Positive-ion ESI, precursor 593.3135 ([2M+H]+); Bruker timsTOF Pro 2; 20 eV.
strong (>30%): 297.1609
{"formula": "C18H20N2O2"}
